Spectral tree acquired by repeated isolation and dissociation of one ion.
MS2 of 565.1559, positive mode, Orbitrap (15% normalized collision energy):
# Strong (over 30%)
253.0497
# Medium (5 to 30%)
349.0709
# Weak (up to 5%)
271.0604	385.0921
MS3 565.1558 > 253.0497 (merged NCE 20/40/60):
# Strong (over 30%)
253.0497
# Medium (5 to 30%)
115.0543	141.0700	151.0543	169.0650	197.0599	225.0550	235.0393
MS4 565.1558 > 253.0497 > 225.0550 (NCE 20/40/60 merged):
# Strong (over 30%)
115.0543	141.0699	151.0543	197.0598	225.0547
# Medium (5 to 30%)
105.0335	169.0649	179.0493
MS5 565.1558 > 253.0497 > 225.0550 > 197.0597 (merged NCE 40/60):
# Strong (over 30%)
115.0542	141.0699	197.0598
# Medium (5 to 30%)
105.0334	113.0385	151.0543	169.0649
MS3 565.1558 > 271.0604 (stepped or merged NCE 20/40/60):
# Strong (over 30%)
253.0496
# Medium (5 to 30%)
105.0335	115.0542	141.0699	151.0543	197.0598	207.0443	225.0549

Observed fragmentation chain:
C26H29O14+ -(C11H20O10)-> C15H9O4+ -(CO)-> C14H9O3+ -(CO)-> C13H9O2+
C26H29O14+ -(C11H18O9)-> C15H11O5+
1. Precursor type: [M+H]+
2. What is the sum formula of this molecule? C26H28O14
3. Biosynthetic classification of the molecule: Polyketides / Polycyclic aromatic polyketides / Anthraquinones and anthrones
4. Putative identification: Lucidin-3-O-primveroside
5. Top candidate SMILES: O=C1c2ccccc2C(=O)c2c1cc(OC1OC(COC3OCC(O)C(O)C3O)C(O)C(O)C1O)c(CO)c2O
